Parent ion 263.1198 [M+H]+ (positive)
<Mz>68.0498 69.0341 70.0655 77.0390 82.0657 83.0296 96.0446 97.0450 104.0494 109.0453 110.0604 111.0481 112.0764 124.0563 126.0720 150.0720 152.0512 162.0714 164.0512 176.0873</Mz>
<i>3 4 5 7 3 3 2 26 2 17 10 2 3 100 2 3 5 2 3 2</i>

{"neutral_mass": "262.1118", "formula": "C14H15FN2O2", "precursor_ion": "C14H16FN2O2+", "fragments": "124.0563 C7H7FN+, 109.0453 C7H6F+, 97.0450 C6H6F+", "rdbe": "8", "smiles": "Cc1ccc(NC(=O)Cc2c(C)noc2C)cc1F", "instrument": "Bruker timsTOF Pro 2", "collision_energy": "40 eV", "ccs": "165.2"}
